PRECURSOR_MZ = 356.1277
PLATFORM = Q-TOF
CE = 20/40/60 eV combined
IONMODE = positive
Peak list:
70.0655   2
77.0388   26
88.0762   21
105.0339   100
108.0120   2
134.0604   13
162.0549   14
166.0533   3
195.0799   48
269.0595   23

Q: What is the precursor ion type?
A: [M+H]+
Q: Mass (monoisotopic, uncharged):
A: 355.1202
Q: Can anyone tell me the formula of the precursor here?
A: C15H22N3O5S+
Q: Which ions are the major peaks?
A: 269.0595 C11H13N2O4S+; 195.0799 C6H15N2O3S+; 105.0339 C7H5O+; 88.0762 C4H10NO+; 77.0388 C6H5+
Q: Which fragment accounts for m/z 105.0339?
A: C7H5O+
Q: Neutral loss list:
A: C4H9NO (morpholine) to 269.0595
Q: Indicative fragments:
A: 105.0339 = benzoyl, 77.0388 = phenyl
Q: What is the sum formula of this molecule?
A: C15H21N3O5S
Q: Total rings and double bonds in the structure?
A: 7
Q: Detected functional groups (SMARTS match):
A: amide, sulfonamide, benzene ring, morpholine
Q: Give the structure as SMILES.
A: O=C(CNC(=O)c1ccccc1)NCCS(=O)(=O)N1CCOCC1
